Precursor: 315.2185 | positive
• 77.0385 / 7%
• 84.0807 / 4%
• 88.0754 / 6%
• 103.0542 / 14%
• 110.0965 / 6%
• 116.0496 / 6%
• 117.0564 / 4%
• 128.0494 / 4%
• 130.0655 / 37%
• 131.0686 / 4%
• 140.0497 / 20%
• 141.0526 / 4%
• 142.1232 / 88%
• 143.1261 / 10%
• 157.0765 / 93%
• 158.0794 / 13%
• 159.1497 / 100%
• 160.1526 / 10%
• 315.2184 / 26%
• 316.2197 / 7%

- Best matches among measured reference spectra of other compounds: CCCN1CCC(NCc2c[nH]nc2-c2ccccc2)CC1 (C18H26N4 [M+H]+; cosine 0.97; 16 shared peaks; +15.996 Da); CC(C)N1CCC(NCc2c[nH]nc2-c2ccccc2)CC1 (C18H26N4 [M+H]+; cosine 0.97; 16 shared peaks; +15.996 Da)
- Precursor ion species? [M+H]+
- Enter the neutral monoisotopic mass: 314.2107
- Which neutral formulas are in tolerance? C18H26N4O (+1.8 ppm), C8H24F2N10O (+3.1 ppm), C12H28F2N4O3 (-5.5 ppm), C17H30O5 (+6.0 ppm), C15H30N4OS (-8.9 ppm); 13 CHNOPSFCl formulas within 10 ppm
- Molecular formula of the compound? C18H26N4O
- Assigned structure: COCCN1CCC(NCc2c[nH]nc2-c2ccccc2)CC1
- MS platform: Bruker timsTOF Pro 2
- Collision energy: 20/40/60 eV combined
- CCS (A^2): 171.1
